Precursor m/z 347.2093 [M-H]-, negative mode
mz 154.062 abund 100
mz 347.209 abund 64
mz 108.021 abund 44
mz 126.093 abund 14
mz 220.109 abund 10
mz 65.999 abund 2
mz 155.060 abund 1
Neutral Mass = 348.2161
Formula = C18H28N4O3
Smiles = C1CC(n2[nH]cc(C(=O)OCC)c2=N)CCN1C(=O)C1CCCCC1
Name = ethyl 2-(1-cyclohexanecarbonylpiperidin-4-yl)-3-imino-2,3-dihydro-1H-pyrazole-4-carboxylate
Instrument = Bruker timsTOF Pro 2
Collision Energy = 20/40/60 eV combined
Ccs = 198.1
